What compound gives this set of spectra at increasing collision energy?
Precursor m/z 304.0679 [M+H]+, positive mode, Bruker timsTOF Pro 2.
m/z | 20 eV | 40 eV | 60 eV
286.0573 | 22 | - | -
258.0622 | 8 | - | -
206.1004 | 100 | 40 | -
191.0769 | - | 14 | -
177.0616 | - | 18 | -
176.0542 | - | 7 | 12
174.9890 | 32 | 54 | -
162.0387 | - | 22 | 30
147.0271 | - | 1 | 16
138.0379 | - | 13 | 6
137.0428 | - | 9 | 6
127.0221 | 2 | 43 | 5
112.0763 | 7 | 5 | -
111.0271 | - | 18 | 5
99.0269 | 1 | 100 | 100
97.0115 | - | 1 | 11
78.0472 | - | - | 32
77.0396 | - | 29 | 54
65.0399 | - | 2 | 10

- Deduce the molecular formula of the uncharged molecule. C12H17NO4S2
- Please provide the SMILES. CCc1ccc(S(=O)(=O)N2CC(C)C(C(=O)O)C2)s1
